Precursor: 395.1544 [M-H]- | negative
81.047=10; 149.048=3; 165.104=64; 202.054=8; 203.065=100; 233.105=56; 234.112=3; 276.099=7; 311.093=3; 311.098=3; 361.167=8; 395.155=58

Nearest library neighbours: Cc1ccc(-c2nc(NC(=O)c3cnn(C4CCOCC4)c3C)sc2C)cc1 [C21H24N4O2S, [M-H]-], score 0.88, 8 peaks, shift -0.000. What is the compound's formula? C21H24N4O2S. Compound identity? N-[4-(4-ethylphenyl)-1,3-thiazol-2-yl]-5-methyl-1-(oxan-4-yl)-1H-pyrazole-4-carboxamide. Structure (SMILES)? CCc1ccc(-c2csc(NC(=O)c3cnn(C4CCOCC4)c3C)n2)cc1. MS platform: Bruker timsTOF Pro 2. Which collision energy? 40 eV. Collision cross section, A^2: 213.3.
